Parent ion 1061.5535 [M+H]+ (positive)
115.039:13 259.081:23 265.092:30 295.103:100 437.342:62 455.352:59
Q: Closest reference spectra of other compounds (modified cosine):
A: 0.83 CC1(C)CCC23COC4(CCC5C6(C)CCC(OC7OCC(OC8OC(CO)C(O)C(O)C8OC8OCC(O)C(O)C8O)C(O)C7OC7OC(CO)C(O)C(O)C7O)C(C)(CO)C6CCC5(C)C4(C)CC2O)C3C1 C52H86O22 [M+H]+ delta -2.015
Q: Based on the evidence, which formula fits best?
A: C52H84O22
Q: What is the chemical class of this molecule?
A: Lipids and lipid-like molecules / Prenol lipids
Q: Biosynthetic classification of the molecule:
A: Terpenoids > Triterpenoids > Oleanane triterpenoids
Q: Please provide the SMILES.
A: CC1(C=O)CCC23COC4(CCC5C6(C)CCC(OC7OCC(OC8OC(CO)C(O)C(O)C8OC8OCC(O)C(O)C8O)C(O)C7OC7OC(CO)C(O)C(O)C7O)C(C)(C)C6CCC5(C)C4(C)CC2O)C3C1
Q: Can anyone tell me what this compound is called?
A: Ardisiacrispin A
Q: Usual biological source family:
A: Primulaceae
Q: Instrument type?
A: Orbitrap ID-X
Q: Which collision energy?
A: NCE 15%
